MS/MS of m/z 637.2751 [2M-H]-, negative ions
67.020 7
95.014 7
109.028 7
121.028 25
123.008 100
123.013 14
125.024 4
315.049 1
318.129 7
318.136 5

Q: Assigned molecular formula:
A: C17H21NO5
Q: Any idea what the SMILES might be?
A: O=C(C1COc2ccc(O)cc2O1)N1CC(C2CCOCC2)C1
Q: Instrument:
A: Bruker timsTOF Pro 2
Q: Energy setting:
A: 60 eV
Q: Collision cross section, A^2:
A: 241.0
